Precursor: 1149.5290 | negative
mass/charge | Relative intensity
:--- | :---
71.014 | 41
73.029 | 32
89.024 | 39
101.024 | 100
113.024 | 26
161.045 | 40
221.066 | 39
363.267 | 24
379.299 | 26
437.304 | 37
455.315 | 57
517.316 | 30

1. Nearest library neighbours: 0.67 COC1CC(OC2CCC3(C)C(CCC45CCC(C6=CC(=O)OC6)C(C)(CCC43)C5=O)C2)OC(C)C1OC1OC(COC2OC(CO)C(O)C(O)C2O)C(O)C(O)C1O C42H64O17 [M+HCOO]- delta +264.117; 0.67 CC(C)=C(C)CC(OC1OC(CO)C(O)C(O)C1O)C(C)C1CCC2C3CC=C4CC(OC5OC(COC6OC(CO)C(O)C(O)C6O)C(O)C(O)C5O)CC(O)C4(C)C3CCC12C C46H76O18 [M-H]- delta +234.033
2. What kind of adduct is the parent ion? [M-H]-
3. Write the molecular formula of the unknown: C54H86O26
4. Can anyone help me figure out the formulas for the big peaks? 455.315 C29H43O4-; 101.024 C4H5O3-; 71.014 C3H3O2-
5. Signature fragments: 113.024 = hexuronic-acid or hexose ring fragment
6. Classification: Prenol lipids / Terpene glycosides
7. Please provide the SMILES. CC1OC(OC2C(CO)OC(OCC3OC(OC(=O)C45CCC6(C)C(=CCC7C8(C)CC(O)C(O)C(C)(C(=O)O)C8CCC76C)C4CC(C)(C)CC5O)C(OC4OC(CO)C(O)C(O)C4O)C(O)C3O)C(O)C2O)C(O)C(O)C1O
8. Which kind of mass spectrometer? Orbitrap ID-X
9. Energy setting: merged NCE 20/30/45/60
